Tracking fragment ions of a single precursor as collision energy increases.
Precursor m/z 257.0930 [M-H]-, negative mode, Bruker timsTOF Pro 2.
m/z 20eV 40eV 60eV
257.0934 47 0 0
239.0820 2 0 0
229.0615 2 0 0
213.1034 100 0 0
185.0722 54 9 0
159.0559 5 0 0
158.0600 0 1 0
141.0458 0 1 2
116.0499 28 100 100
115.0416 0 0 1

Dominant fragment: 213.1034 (C13H13N2O-) at low energy, 116.0499 (C8H6N-) at high energy.
What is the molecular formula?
C14H14N2O3
Please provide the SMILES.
O=C(NC1(C(=O)O)CCC1)c1cc2ccccc2[nH]1
